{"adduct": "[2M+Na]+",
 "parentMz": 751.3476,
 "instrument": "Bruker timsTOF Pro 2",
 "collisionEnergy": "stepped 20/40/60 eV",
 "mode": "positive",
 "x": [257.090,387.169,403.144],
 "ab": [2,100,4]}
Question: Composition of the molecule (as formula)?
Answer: C22H24N2O3
Question: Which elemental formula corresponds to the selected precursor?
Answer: C44H48N4NaO6+
Question: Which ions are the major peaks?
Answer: 387.169 C22H24N2NaO3+
Question: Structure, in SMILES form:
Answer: N(C(=O)COc1cccc(N2CCCC2=O)c1)C1CCCc2ccccc21
Question: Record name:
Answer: 2-[3-(2-oxopyrrolidin-1-yl)phenoxy]-N-(1,2,3,4-tetrahydronaphthalen-1-yl)acetamide
